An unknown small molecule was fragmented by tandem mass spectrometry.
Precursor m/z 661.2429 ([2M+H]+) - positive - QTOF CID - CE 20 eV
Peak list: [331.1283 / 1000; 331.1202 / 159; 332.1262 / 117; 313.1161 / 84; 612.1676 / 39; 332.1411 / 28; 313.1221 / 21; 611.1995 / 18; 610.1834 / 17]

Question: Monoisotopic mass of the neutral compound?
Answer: 330.1191
Question: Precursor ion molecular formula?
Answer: C30H35F6N4O6+
Question: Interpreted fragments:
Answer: 313.1161 C15H16F3N2O2+
Question: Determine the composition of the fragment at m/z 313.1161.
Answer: C15H16F3N2O2+
Question: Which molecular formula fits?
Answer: C15H17F3N2O3
Question: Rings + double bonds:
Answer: 7
Question: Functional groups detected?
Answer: carboxylic acid, amide, pyridine, piperidine, trifluoromethyl
Question: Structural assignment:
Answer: N1(C(=O)c2ncccc2C(F)(F)F)CCCC(CCC(=O)O)C1
